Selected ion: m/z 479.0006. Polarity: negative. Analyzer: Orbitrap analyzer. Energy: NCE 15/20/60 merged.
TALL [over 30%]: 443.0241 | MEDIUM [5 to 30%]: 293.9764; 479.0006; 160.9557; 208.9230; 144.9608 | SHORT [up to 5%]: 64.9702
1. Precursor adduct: [M+Cl]-
2. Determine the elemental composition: C18H18Cl2N2O5S
3. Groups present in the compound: amide, methoxy, sulfonamide, benzene ring, morpholine, aryl chloride
4. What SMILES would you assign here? COc1ccc(NC(=O)c2cc(S(=O)(=O)N3CCOCC3)c(Cl)cc2Cl)cc1
